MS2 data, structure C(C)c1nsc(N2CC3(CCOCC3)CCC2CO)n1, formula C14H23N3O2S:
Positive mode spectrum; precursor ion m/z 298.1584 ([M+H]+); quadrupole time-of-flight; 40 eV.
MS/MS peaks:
strong (>30%): 298.1590 [C14H24N3O2S+] 280.1484 [C14H22N3OS+] 142.0440 [C5H8N3S+] 130.0441 [C4H8N3S+]
medium (5-30%): 243.1166 105.0703 [C8H9+] 93.0703 [C7H9+] 79.0545 [C6H7+]
Collision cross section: 167.4
